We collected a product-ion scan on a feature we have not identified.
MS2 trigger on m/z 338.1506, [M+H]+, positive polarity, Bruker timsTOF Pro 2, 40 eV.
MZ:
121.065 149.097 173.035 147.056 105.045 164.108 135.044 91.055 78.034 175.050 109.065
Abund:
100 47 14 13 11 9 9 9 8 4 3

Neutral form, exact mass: 337.1426
Precursor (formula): C19H20N3O3+
Key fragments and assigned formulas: 173.035 C9H5N2O2+; 164.108 C10H14NO+; 149.097 C10H13O+; 147.056 C8H7N2O+; 121.065 C8H9O+
Annotation, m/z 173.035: C9H5N2O2+
Seeing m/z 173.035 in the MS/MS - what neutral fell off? C10H15NO
Diagnostic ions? 91.055 = benzyl/tropylium
Identify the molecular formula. C19H19N3O3
RDBE: 12
Functional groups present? amide; methoxy; benzene ring; pyridine; pyrimidine
Inferred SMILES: CCC(NC(=O)c1cnc2ccccn2c1=O)c1ccc(OC)cc1
Chemical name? N-[1-(4-methoxyphenyl)propyl]-4-oxo-4H-pyrido[1,2-a]pyrimidine-3-carboxamide
